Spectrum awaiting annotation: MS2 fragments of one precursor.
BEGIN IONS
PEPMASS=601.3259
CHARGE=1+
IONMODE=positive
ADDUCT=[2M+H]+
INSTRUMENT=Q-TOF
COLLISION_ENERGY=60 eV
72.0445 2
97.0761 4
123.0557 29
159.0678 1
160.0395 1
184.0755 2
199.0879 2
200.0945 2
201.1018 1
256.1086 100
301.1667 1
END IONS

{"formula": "C16H20N4O2", "smiles": "Cc1ccc(C(=O)N(C)C)cc1NC(=O)c1cnn(C)c1C"}
